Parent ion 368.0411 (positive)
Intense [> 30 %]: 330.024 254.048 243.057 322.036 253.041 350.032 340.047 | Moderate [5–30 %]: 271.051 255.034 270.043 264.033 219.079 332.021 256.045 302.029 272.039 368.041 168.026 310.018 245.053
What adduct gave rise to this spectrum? [M+H]+. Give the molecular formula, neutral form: C16H9ClF3N3O2. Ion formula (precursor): C16H10ClF3N3O2+. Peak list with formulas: 330.024 C16H7ClF2N3O+, 322.036 C15H8ClF3N3+, 254.048 C14H9ClN3+. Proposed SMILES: O=C(Nc1cc(Cl)ccc1-c1nc2ccccc2nc1O)C(F)(F)F. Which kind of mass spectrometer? Bruker timsTOF Pro 2. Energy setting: 40 eV. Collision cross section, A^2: 174.5.
